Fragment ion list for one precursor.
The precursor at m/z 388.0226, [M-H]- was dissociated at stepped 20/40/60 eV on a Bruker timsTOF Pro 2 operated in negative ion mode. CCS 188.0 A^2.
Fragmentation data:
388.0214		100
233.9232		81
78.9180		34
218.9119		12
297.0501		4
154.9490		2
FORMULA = C15H20BrNO4S
SMILES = O=C(O)C1CCCCCCC1NS(=O)(=O)c1cccc(Br)c1
